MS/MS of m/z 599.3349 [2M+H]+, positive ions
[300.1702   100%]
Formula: C17H21N3O2
Instrument: Bruker timsTOF Pro 2
Collision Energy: 20 eV
Ccs: 227.9
